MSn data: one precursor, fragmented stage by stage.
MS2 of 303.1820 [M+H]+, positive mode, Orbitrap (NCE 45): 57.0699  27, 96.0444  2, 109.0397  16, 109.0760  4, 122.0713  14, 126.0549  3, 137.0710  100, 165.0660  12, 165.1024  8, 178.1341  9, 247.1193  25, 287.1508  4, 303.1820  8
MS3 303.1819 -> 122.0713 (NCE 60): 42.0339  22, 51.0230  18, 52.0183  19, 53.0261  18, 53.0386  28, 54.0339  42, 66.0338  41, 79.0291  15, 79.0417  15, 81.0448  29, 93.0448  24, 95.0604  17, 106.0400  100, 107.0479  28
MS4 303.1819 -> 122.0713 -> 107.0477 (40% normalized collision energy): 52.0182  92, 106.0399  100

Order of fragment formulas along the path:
C16H23N4O2+ -(C10H15NO2)-> C6H8N3+ -(CH3)-> C5H5N3+
Which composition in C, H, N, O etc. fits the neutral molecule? C16H22N4O2
Inferred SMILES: c1cc(N(C)C(=O)c2cc(C(C)(C)C)nn2C)cnc1OC
